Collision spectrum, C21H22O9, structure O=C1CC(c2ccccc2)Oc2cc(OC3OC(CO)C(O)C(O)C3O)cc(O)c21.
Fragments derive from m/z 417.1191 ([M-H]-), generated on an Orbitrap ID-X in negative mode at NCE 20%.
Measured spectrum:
big peaks (above 30% of base peak)	255.0663 [C15H11O4-]
mid-size peaks (5-30%)	417.1201 [C21H21O9-] 297.0779 [C17H13O5-] 279.0665 [C17H11O4-]
